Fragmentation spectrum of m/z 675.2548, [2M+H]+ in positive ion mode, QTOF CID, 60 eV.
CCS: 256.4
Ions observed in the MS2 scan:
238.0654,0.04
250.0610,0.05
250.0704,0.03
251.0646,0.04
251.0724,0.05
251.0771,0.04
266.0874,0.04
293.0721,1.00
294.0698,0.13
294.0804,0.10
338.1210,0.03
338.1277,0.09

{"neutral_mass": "337.1227", "formula": "C19H16FN3O2", "precursor_ion": "C38H33F2N6O4+", "groups": "amide, benzene ring, pyridine, aryl fluoride", "smiles": "C(=O)(Nc1cccc(C(=O)N(C)C)c1)c1cnc2ccc(F)cc2c1"}
